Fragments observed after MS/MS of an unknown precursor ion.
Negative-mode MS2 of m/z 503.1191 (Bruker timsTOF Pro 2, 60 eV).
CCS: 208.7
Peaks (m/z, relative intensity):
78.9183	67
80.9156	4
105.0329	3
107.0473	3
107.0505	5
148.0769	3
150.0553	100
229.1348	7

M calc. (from [M+HCOO]-): 503.1191 - 44.9982 = 458.1209 Da
Elemental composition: C23H27BrN2O3, +0.9 ppm, RDBE 11.
Working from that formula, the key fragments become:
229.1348 C14H17N2O-, loss of C10H11BrO4
150.0553 C8H8NO2-, loss of C16H20BrNO3
107.0505 C7H7O-, loss of C17H21BrN2O4
78.9183 Br-, loss of C24H28N2O5; bromide
Cleavage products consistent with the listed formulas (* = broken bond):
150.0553 *Oc1ccc(CC(N)=O)cc1
Formula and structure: C23H27BrN2O3; NC(=O)Cc1ccc(OCC(=O)NC2(Cc3ccc(Br)cc3)CCCCC2)cc1
